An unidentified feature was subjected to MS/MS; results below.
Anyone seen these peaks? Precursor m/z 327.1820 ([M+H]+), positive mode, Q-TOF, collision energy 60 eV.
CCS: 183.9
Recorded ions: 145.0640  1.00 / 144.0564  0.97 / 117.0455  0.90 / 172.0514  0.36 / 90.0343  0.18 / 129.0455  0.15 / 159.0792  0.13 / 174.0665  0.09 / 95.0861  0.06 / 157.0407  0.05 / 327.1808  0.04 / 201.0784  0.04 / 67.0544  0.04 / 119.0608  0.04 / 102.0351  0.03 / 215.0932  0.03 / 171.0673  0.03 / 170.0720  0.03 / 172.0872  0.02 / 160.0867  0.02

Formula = C18H22N4O2
Groups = amide, aniline nitrogen, benzene ring, pyrimidine
Name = 7-{7-oxa-10-azaspiro[4.6]undecane-10-carbonyl}quinazolin-4-amine
Smiles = Nc1ncnc2cc(C(=O)N3CCOCC4(CCCC4)C3)ccc12
